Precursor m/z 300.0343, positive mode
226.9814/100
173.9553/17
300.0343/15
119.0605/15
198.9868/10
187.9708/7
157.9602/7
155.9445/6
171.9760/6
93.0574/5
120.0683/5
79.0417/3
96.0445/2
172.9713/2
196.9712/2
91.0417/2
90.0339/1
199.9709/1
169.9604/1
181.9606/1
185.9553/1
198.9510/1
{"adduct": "[M+H]+", "neutral_mass": "299.0269", "formula": "C11H14BrN3O2", "rdbe": "6", "groups": "amide; alcohol; pyridine; aryl bromide", "smiles": "N1(C(=O)c2cc(Br)cnc2N(C)C)CC(O)C1", "instrument": "Orbitrap ID-X", "collision_energy": "merged NCE 20/30/60"}
